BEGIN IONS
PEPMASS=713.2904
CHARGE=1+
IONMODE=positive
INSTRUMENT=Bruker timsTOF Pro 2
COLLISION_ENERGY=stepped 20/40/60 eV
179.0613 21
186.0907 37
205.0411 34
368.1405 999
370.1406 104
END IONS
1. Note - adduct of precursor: [2M+Na]+
2. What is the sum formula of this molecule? C18H23N3O2S
3. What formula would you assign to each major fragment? 368.1405 C18H23N3NaO2S+; 205.0411 C8H10N2NaOS+
4. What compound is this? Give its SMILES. c1(CC)cnc(C(C)NC(=O)NC2CCc3c(OC)cccc32)s1
